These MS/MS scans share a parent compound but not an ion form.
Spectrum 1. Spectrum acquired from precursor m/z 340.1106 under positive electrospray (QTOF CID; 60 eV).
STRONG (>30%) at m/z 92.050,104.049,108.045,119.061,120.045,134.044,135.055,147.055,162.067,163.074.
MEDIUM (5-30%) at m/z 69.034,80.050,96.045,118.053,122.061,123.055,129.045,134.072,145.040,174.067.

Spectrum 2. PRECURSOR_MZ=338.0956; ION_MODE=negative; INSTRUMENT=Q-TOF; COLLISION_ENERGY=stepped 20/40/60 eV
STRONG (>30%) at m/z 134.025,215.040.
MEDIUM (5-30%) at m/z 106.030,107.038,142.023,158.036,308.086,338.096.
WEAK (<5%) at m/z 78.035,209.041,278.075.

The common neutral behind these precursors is 339.1033 from 340.1106 as [M+H]+, 339.1029 from 338.0956 as [M-H]-.
{"formula": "C15H15F2N3O4", "fragments": "from the [M+H]+ precursor, 147.055 C8H7N2O+; 120.045 C7H6NO+; 108.045 C3H7FNO2+; 104.049 C7H6N+; 92.050 C6H6N+", "name": "N-{4-[(5-cyclopropyl-1,2,4-oxadiazol-3-yl)methoxy]phenyl}-2,2-difluoro-3-hydroxypropanamide", "smiles": "O=C(Nc1ccc(OCc2noc(C3CC3)n2)cc1)C(F)(F)CO"}
